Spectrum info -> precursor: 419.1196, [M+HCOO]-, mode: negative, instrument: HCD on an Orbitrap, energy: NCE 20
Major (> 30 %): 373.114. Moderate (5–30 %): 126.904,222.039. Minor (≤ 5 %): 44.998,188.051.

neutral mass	374.1213
candidate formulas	C18H19FN4O2S (+0.3 ppm), C11H19N8O5P (-0.5 ppm), C15H23ClF4N2S (+2.0 ppm), C13H23FO11 (-2.8 ppm), C23H16F2N2O (-4.5 ppm); 57 CHNOPSFCl formulas within 5 ppm
formula	C18H19FN4O2S
precursor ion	C19H20FN4O4S-
fragments	373.114 C18H18FN4O2S-
groups	amide, benzene ring, pyrazole, thiazole, aryl fluoride
smiles	n1(C)cc(NC(=O)Cn2c(-c3ccc(F)cc3)c(C)sc2=O)c(CC)n1
